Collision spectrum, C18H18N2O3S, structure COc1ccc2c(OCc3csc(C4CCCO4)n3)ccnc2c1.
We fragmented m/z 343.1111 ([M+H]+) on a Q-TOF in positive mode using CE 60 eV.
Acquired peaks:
70.996:6 71.050:100[C4H7O+] 98.006:9[C4H4NS+] 103.056:4 130.066:10[C9H8N+] 150.038:4[C8H8NS+] 157.053:3[C10H7NO+] 158.061:18[C10H8NO+] 160.076:4[C10H10NO+] 170.060:3[C11H8NO+] 176.072:6[C10H10NO2+] 186.055:7[C11H8NO2+] 188.071:5[C11H10NO2+] 197.047:3 198.056:26 230.028:13 257.037:3[C13H9N2O2S+]
